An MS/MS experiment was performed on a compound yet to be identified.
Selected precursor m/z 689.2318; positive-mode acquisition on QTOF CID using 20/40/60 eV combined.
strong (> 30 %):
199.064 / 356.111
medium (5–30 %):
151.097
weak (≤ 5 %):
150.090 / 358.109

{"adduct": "[2M+Na]+", "formula": "C15H21F2NO3S", "name": "N-tert-butyl-2-{[3-(difluoromethoxy)phenyl]methanesulfinyl}propanamide", "smiles": "CC(C(=O)NC(C)(C)C)S(=O)Cc1cccc(OC(F)F)c1"}
